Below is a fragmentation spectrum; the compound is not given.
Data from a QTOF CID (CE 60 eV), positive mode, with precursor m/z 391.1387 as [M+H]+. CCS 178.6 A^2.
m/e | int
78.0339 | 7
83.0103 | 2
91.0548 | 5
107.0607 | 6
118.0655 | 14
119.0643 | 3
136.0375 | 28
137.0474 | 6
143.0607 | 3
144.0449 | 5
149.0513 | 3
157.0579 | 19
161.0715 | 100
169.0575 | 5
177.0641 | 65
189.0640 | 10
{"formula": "C19H17F3N4O2", "smiles": "c1cccnc1N(CC(F)(F)F)C(=O)CCn1cnc2c(C)cccc2c1=O", "name": "3-(8-methyl-4-oxo-3,4-dihydroquinazolin-3-yl)-N-(pyridin-2-yl)-N-(2,2,2-trifluoroethyl)propanamide"}
